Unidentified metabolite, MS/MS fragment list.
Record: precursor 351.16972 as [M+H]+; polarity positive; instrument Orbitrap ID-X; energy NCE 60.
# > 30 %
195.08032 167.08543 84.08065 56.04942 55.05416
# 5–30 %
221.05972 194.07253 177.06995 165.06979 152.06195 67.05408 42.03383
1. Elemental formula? C21H22N2O3
2. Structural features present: amide; methoxy; secondary amine; benzene ring; piperidine; furan
3. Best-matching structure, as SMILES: COc1ccccc1-c1cccc2cc(C(=O)NC3CCNCC3)oc12
